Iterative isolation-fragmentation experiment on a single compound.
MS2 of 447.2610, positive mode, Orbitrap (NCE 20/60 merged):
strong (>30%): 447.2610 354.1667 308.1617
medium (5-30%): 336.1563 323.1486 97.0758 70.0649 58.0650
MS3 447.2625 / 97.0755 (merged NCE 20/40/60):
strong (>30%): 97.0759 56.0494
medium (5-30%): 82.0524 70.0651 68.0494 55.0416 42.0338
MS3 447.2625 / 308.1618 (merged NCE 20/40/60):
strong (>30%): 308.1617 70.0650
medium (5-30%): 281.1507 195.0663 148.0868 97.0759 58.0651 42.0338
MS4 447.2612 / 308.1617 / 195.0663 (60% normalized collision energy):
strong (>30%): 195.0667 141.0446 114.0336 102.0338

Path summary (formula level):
C24H31N8O+, minus C19H22N6O gives C5H9N2+
C24H31N8O+, minus C8H13NO gives C16H18N7+, minus C5H11N3 gives C11H7N4+
adduct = [M+H]+
formula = C24H30N8O
class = Diazinanes / Piperazines
smiles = CN1CCN(c2ccc(Nc3ncc4cc5n(c4n3)C3(CCCCC3)CNC5=O)nc2)CC1
name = Trilaciclib
